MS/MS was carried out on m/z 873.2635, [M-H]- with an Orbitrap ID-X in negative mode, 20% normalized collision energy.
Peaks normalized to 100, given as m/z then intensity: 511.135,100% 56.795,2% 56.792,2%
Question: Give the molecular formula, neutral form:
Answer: C47H44ClFN6O6S
Question: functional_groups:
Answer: carboxylic acid; methoxy; tertiary amine; benzene ring; piperazine; thiophene; pyrimidine
Question: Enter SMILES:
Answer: COc1ccccc1-c1nccc(COc2ccccc2CC(Oc2ncnc3sc(-c4ccc(F)cc4)c(-c4ccc(OCCN5CCN(C)CC5)c(Cl)c4C)c23)C(=O)O)n1
